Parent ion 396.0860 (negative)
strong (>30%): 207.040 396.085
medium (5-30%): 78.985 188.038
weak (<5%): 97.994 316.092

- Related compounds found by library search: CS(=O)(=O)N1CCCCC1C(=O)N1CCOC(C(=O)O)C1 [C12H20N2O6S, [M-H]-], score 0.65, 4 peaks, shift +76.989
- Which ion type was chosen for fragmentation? [M-H]-
- Formula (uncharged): C17H20FN3O3S2
- Annotated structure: CS(=O)(=O)CC1CCCN1C(=O)Nc1ncc(Cc2ccc(F)cc2)s1
- Known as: (2R)-N-{5-[(4-fluorophenyl)methyl]-1,3-thiazol-2-yl}-2-(methanesulfonylmethyl)pyrrolidine-1-carboxamide
- Instrument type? Bruker timsTOF Pro 2
- CE: 20 eV
- CCS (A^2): 208.0
